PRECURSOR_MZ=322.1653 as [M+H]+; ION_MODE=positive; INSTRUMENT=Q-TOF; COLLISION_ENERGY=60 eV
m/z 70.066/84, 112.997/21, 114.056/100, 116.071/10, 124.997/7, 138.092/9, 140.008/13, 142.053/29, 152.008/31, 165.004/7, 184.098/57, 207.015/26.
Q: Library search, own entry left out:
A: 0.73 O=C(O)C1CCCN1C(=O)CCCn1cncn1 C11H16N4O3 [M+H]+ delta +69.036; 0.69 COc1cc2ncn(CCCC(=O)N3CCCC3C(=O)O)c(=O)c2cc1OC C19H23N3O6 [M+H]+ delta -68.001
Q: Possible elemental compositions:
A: C17H23NO5 (+1.2 ppm), C14H24FNO6 (-2.3 ppm), C12H24ClF4N3 (-4.6 ppm), C15H22F3NO3 (+8.9 ppm), C13H24F5NS (+9.5 ppm); 27 CHNOPSFCl formulas within 10 ppm
Q: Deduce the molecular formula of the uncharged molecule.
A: C17H23NO5
Q: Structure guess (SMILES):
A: CCOc1ccccc1OCCCC(=O)N1CCCC1C(=O)O
Q: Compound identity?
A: (2R)-1-[4-(2-ethoxyphenoxy)butanoyl]pyrrolidine-2-carboxylic acid
